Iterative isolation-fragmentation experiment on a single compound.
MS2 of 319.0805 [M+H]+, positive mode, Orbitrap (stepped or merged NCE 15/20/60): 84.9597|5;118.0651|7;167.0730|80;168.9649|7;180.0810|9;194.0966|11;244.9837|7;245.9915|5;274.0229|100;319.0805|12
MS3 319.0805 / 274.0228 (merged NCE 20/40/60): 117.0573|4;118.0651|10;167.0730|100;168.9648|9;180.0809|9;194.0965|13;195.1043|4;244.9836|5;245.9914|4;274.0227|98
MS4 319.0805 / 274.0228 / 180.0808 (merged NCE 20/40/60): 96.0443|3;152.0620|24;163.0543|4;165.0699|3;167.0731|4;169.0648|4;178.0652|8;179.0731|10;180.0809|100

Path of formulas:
C16H20BrN2+, minus C2H7N gives C14H13BrN+, minus CH3Br gives C13H10N+
FORMULA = C16H19BrN2
SMILES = C(CCN(C)C)(c1ccc(Br)cc1)c1ccccn1
NAME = Brompheniramine
